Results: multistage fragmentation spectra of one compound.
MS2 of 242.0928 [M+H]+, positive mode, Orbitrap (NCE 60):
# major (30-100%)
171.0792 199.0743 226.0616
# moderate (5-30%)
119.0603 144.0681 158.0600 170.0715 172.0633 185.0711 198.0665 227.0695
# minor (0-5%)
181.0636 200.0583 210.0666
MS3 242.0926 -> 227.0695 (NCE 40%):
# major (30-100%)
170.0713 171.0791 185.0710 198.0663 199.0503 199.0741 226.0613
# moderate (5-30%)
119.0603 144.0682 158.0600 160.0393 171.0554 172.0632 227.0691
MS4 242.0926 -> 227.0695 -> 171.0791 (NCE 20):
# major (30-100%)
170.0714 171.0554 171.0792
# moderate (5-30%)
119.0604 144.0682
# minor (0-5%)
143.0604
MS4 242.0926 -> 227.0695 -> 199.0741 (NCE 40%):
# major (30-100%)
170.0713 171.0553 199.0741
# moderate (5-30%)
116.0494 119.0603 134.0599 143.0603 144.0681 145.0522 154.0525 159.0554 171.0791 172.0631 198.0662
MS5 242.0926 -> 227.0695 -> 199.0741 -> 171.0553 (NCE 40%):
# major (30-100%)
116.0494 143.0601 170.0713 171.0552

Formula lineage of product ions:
C13H12N3O2+ -(CH3)-> C12H9N3O2+ -(C2O2)-> C10H9N3+
C13H12N3O2+ -(CH3)-> C12H9N3O2+ -(CO)-> C11H9N3O+ -(CH2N)-> C10H7N2O+
Question: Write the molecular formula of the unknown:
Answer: C13H11N3O2
Question: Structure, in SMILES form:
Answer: COc1ccc2c(c1)C(=Cc1cnc[nH]1)C(=O)N2
